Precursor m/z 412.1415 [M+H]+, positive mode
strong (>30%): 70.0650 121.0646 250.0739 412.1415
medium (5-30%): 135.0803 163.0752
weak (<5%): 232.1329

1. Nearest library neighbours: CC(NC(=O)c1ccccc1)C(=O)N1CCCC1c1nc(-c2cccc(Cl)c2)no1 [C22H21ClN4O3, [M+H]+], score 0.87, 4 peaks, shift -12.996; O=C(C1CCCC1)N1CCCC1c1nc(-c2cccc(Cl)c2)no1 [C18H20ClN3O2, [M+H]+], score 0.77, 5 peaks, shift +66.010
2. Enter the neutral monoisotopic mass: 411.1350
3. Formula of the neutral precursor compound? C22H22ClN3O3
4. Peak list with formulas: 250.0739 C12H13ClN3O+; 163.0752 C10H11O2+; 135.0803 C9H11O+; 121.0646 C8H9O+; 70.0650 C4H8N+
5. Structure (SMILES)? COc1ccccc1CCC(=O)N1CCCC1c1nc(-c2cccc(Cl)c2)no1
6. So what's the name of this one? 1-{2-[3-(3-CHLOROPHENYL)-1,2,4-OXADIAZOL-5-YL]PYRROLIDIN-1-YL}-3-(2-METHOXYPHENYL)PROPAN-1-ONE
7. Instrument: Orbitrap ID-X
8. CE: 20% (normalized)
